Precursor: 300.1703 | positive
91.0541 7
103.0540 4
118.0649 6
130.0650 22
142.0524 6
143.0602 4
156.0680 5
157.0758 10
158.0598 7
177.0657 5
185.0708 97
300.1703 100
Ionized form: [M+H]+
What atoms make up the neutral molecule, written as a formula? C17H21N3O2
Assign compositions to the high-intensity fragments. 185.0708 C11H9N2O+, 177.0657 C9H9N2O2+, 157.0758 C10H9N2+, 142.0524 C9H6N2+, 91.0541 C7H7+
Top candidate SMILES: Cc1ccccc1-n1cc(C(=O)NCC2CCCOC2)cn1
Instrument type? Orbitrap ID-X
Collision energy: stepped or merged NCE 15/20/30/60
